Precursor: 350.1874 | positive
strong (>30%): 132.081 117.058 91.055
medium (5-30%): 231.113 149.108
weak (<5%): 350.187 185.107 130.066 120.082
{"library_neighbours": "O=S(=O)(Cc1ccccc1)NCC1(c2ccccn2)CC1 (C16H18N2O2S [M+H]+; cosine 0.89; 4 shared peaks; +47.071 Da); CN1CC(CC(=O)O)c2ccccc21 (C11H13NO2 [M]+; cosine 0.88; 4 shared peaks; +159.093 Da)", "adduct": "[M+H]+", "candidate_formulas": "C14H23N9S (+1.2 ppm), C21H23N3O2 (+3.1 ppm), C15H25F2N3O4 (-3.4 ppm); 38 CHNOPSFCl formulas within 10 ppm", "formula": "C21H23N3O2", "diagnostic_ions": "91.055 = benzyl/tropylium", "smiles": "O=C(NCC1(c2ccccn2)CC1)C1CC(=O)N(Cc2ccccc2)C1", "instrument": "Bruker timsTOF Pro 2", "collision_energy": "40 eV", "ccs": "178.9"}
